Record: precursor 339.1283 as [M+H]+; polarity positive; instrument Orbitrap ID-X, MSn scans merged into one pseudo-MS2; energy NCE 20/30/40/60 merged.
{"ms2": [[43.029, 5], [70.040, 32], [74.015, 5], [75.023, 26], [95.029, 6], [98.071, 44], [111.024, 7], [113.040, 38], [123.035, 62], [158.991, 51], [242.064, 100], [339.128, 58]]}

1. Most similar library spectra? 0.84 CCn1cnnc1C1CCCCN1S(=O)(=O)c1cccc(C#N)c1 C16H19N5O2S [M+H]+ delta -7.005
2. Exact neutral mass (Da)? 338.1213
3. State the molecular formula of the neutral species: C15H19FN4O2S
4. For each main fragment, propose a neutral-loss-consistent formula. 242.064 C11H13FNO2S+, 158.991 C6H4FO2S+, 98.071 C4H8N3+
5. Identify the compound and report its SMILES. CCn1cnnc1C1CCCCN1S(=O)(=O)c1ccccc1F
6. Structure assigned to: 2-(4-ETHYL-4H-1,2,4-TRIAZOL-3-YL)-1-(2-FLUOROBENZENESULFONYL)PIPERIDINE
